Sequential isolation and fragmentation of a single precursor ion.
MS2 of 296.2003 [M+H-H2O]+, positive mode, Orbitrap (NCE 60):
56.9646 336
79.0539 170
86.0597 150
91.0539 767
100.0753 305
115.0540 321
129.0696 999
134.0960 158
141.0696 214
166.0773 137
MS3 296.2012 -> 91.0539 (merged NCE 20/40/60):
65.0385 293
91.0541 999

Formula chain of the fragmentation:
C20H26NO+ -(C13H19NO)-> C7H7+
Question: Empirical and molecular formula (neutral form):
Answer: C20H27NO2
Question: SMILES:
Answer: OC(CC#CCN1CCOCC1)(c1ccccc1)C1CCCC1
